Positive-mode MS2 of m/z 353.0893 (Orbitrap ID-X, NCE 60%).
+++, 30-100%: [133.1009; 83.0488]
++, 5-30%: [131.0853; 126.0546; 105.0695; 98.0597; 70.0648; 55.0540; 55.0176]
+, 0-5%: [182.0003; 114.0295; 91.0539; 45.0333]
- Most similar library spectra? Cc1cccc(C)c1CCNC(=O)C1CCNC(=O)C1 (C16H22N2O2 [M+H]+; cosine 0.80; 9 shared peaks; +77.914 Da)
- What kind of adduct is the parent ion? [M+H]+
- Determine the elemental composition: C16H17ClN2O5
- Top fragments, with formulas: 126.0546 C6H8NO2+, 98.0597 C5H8NO+, 83.0488 C5H7O+, 70.0648 C4H8N+, 55.0540 C4H7+
